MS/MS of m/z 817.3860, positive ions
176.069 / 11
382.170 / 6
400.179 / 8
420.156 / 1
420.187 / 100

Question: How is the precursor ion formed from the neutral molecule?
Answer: [2M+Na]+
Question: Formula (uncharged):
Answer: C20H26F3N3O2
Question: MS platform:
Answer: Bruker timsTOF Pro 2
Question: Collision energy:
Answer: 60 eV
Question: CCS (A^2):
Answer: 275.0
